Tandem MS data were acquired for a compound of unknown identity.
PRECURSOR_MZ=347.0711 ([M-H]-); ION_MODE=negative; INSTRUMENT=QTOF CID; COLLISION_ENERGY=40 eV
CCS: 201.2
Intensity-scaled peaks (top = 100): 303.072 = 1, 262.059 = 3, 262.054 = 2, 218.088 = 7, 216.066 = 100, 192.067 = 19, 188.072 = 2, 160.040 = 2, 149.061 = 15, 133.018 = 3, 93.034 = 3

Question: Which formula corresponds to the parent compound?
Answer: C16H16N2O5S
Question: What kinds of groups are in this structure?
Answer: carboxylic acid, amide, benzene ring, thiazole
Question: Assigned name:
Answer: 2-{2-[(3,4-dihydro-2H-1,5-benzodioxepin-7-yl)formamido]ethyl}-1,3-thiazole-4-carboxylic acid
Question: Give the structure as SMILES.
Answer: O=C(NCCc1nc(C(=O)O)cs1)c1ccc2c(c1)OCCCO2
